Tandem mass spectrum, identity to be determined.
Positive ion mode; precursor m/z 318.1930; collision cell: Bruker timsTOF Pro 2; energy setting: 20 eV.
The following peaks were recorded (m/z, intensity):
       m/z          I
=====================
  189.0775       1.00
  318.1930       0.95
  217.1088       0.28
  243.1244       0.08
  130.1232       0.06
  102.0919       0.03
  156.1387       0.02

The [M+H]+ assignment implies a neutral mass of 318.1930 - 1.0073 = 317.1857 Da.
Elemental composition C16H23N5O2 (+1.7 ppm, RDBE 8), picked from 15 formulas within 10 ppm.
Product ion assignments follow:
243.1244 C13H15N4O+, loss of C3H9NO
217.1088 C11H13N4O+, loss of C5H11NO
189.0775 C9H9N4O+, loss of C7H15NO
130.1232 C7H16NO+, loss of C9H8N4O
Product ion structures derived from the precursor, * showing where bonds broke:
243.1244 *CCN(CC(*)CC)c1nccc2c(=O)[nH]cnc12
217.1088 *C(CC)CN(*)c1nccc2c(=O)[nH]cnc12
Record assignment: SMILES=CCC1CN(c2nccc3c(=O)[nH]cnc23)CCN1CCOC; formula=C16H23N5O2
